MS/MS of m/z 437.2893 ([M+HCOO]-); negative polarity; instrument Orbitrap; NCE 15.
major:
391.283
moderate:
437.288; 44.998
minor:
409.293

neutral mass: 392.2927
candidate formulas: C25H41FS (-0.5 ppm), C18H41N4O3P (-1.4 ppm), C19H41ClN4O2 (-1.8 ppm), C20H36N6O2 (+2.9 ppm), C24H40O4 (-4.0 ppm); 9 CHNOPSFCl formulas within 5 ppm
formula: C24H40O4
fragments: 391.283 C24H39O4-, 44.998 CHO2-
groups: carboxylic acid, alcohol, steroid-type tetracycle
smiles: CC(CCC(=O)O)C1CCC2C3C(O)CC4CC(O)CCC4(C)C3CCC12C
